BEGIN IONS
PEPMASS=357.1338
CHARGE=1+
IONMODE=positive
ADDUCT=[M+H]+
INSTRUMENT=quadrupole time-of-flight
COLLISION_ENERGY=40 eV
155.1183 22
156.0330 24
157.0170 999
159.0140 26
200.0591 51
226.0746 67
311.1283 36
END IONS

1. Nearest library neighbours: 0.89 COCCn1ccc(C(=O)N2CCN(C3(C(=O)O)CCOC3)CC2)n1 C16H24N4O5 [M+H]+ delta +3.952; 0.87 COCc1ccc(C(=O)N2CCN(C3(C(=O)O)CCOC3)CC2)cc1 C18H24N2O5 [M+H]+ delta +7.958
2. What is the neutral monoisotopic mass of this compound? 356.1251
3. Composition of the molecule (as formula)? C15H21ClN4O4
4. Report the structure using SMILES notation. Cc1c(Cl)c(C(=O)N2CCN(C3(C(=O)O)CCOC3)CC2)nn1C
